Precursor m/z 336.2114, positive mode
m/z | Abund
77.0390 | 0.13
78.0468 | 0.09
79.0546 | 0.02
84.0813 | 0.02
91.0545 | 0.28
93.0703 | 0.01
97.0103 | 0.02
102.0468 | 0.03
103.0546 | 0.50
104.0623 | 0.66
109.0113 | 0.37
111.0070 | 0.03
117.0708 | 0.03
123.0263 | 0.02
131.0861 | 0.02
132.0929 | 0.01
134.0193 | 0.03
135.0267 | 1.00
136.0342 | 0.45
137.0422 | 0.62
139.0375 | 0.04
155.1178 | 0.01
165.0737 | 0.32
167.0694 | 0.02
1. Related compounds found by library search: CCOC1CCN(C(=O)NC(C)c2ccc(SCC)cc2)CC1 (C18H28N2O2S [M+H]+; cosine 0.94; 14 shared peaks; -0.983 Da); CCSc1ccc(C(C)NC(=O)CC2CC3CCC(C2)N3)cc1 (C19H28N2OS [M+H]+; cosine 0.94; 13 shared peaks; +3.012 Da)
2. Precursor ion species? [M+H]+
3. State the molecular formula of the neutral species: C18H29N3OS
4. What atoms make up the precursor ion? C18H30N3OS+
5. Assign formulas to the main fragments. 137.0422 C8H9S+; 136.0342 C8H8S+; 135.0267 C8H7S+; 104.0623 C8H8+; 103.0546 C8H7+
6. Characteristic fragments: 91.0545 = benzyl/tropylium; 77.0390 = phenyl
7. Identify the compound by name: 3-[(dimethylamino)methyl]-N-{1-[4-(ethylsulfanyl)phenyl]ethyl}pyrrolidine-1-carboxamide
8. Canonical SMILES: CCSc1ccc(C(C)NC(=O)N2CCC(CN(C)C)C2)cc1
9. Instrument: Bruker timsTOF Pro 2
10. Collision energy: 60 eV
11. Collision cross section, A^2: 181.2
